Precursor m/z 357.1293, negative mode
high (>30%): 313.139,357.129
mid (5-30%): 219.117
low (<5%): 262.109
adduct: [M-H]-
formula: C16H23FN2O4S
fragments: 313.139 C15H22FN2O2S-; 219.117 C9H19N2O2S-
neutral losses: CO2 (carbon dioxide) to 313.139
smiles: CC1(C)CCCN(CCNS(=O)(=O)c2cc(F)cc(C(=O)O)c2)C1
instrument: Bruker timsTOF Pro 2
collision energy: 20 eV
ccs: 190.5
